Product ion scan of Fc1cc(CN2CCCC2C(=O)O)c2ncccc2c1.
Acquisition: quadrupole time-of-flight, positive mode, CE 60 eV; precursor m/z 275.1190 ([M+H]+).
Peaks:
83.029   22; 107.029   65; 109.045   28; 113.039   103; 120.037   21; 132.037   21; 133.045   674; 134.042   309; 140.050   409; 158.040   46; 159.048   283; 160.056   1000
